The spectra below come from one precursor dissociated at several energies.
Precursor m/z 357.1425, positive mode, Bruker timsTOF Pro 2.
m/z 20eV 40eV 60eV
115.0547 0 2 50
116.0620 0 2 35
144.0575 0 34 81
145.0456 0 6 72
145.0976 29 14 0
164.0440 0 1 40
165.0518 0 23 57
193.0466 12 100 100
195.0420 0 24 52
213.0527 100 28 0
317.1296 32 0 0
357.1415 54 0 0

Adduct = [M+H]+
Fragments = 317.1296 C17H18FN2O3+; 213.0527 C11H8F3O+; 195.0420 C11H6F3+; 145.0976 C6H13N2O2+; 144.0575 C10H8O+; 116.0620 C9H8+; 115.0547 C9H7+
Formula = C17H19F3N2O3
Smiles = O=C(CO)N1CCN(C(=O)C2CC2c2ccccc2C(F)(F)F)CC1
